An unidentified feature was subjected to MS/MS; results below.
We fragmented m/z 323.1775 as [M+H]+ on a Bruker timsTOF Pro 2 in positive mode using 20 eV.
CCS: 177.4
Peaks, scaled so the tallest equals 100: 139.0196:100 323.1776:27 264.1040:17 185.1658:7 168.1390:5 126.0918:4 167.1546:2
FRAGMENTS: 264.1040 C14H15FNO3+; 185.1658 C10H21N2O+; 168.1390 C10H18NO+; 139.0196 C7H4FO2+; 126.0918 C7H12NO+
FORMULA: C17H23FN2O3
SMILES: CC(C)NC(=O)C1CCCC(NC(=O)c2ccc(O)cc2F)C1
NAME: 2-fluoro-4-hydroxy-N-{3-[(propan-2-yl)carbamoyl]cyclohexyl}benzamide
